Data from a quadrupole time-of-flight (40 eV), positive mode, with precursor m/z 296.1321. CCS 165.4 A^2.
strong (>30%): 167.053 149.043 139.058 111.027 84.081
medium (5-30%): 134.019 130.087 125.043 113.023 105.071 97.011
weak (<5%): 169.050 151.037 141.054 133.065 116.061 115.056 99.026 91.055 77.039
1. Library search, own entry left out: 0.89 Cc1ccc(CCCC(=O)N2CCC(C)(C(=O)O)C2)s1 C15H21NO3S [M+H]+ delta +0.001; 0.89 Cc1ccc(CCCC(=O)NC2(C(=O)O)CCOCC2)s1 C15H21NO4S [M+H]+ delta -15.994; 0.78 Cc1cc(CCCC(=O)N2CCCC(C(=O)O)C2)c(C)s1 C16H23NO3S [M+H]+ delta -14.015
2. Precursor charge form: [M+H]+
3. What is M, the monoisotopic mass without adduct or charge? 295.1242
4. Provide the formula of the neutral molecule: C15H21NO3S
5. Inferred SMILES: C1(C(=O)O)CCCCN1C(=O)CCCc1ccc(C)s1
